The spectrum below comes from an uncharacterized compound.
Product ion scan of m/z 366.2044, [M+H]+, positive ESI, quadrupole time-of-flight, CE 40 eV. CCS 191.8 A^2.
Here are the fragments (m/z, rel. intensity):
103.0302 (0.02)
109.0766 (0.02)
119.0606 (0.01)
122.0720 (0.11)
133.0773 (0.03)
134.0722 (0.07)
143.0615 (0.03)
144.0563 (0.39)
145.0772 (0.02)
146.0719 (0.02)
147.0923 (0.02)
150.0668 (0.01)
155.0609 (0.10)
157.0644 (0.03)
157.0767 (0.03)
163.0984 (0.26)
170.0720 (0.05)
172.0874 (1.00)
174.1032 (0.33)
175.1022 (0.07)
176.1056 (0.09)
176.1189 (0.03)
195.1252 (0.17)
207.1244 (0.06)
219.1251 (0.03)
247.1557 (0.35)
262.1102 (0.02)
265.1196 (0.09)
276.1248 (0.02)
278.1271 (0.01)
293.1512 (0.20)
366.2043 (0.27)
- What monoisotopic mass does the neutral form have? 365.1964
- Elemental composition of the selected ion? C19H24N7O+
- Determine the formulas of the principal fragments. 247.1557 C13H19N4O+; 172.0874 C10H10N3+; 144.0563 C8H6N3+
- Fragment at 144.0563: C8H6N3+
- Mass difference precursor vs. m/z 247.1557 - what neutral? C6H5N3
- Proposed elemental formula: C19H23N7O
- Hydrogen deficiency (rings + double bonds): 12
- Moieties: amide; aniline nitrogen; nitrile; pyridine; pyrrolidine; pyrimidine
- Connectivity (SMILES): C1C(Nc2ccc(C#N)cn2)CCN1c1nc(C(=O)N(C)C)nc(C)c1C
